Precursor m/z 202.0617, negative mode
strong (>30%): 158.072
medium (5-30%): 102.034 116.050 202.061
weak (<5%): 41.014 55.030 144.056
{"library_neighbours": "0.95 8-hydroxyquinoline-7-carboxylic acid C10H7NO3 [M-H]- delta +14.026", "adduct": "[M-H]-", "formula": "C10H9N3O2", "fragments": "158.072 C9H8N3-", "neutral_losses": "CO2 (carbon dioxide) to 158.072", "groups": "carboxylic acid; benzene ring", "smiles": "O=C(O)Cn1cnc(-c2ccccc2)n1", "instrument": "Orbitrap ID-X", "collision_energy": "NCE 15/20/60 merged"}
